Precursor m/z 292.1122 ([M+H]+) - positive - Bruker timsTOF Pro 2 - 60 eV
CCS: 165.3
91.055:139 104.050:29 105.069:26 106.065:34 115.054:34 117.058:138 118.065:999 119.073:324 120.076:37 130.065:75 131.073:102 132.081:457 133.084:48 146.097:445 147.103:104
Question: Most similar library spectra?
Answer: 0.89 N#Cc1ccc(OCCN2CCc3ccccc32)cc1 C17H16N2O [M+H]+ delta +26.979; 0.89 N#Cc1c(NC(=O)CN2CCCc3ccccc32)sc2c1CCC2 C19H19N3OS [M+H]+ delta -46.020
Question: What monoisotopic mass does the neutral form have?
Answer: 291.1041
Question: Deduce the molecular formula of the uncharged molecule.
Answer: C14H17N3O2S
Question: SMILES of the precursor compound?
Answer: Cn1cnc(S(=O)(=O)N2CCCCc3ccccc32)c1
Question: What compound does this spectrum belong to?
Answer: 1-[(1-methyl-1H-imidazol-4-yl)sulfonyl]-2,3,4,5-tetrahydro-1H-1-benzazepine
